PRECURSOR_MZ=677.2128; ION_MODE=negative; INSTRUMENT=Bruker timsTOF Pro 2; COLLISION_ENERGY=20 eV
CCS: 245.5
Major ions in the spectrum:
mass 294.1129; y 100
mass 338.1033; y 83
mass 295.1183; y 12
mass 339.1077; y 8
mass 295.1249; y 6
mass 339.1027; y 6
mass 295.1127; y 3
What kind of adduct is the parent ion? [2M-H]-. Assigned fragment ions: 338.1033 C19H16NO5-; 294.1129 C18H16NO3-. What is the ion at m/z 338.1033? C19H16NO5-. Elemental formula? C19H17NO5. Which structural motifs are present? carboxylic acid, amide, benzene ring. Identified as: 2-(2,3-dihydro-1,4-benzodioxine-6-carbonyl)-1,2,3,4-tetrahydroisoquinoline-4-carboxylic acid. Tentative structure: c12ccccc1CN(C(=O)c1ccc3c(c1)OCCO3)CC2C(=O)O.
